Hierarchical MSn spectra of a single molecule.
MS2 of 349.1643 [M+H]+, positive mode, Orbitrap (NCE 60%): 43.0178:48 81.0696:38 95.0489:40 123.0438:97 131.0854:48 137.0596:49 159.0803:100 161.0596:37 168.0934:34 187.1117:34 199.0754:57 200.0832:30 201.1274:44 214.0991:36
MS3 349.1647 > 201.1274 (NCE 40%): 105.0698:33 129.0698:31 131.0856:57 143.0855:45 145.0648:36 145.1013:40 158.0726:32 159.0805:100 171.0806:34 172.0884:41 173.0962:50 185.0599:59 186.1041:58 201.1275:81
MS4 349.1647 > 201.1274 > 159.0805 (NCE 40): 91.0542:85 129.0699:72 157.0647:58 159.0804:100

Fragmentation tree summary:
C19H25O6+ -(C5H8O5)-> C14H17O+ -(C3H6)-> C11H11O+
{"formula": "C19H24O6", "smiles": "CC(=O)OC1CCC(C)C2(C)C(OC(C)=O)c3c(C)coc3C(=O)C12"}
